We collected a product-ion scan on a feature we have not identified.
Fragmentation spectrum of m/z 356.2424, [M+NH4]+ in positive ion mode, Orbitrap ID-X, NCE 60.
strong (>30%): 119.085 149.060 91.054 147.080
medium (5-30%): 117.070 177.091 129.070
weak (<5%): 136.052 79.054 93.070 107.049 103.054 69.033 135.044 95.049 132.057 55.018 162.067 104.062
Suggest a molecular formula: C19H30O5. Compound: Piperonyl butoxide. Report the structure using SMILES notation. CCCCOCCOCCOCc1cc2c(cc1CCC)OCO2.
